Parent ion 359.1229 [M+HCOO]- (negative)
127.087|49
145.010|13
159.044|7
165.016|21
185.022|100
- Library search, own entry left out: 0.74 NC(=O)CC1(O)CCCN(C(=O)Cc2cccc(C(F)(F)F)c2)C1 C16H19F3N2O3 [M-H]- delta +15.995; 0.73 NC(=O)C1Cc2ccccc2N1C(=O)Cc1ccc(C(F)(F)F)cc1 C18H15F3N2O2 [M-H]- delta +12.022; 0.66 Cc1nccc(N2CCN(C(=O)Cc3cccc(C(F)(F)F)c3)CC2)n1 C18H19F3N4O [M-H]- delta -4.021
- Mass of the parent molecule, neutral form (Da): 314.1242
- Formula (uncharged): C15H17F3N2O2
- Which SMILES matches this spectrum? NC(=O)C1CCCN(C(=O)Cc2cccc(C(F)(F)F)c2)C1
- Instrument: Bruker timsTOF Pro 2
- Energy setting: 60 eV
- CCS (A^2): 179.5
